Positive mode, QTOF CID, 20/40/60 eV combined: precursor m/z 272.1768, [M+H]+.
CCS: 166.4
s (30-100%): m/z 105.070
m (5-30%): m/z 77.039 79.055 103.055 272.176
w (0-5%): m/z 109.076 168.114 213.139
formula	C16H21N3O
groups	amide; benzene ring; pyrazole
smiles	Cc1ccc(Cn2nc(C)c(CCC(N)=O)c2C)cc1
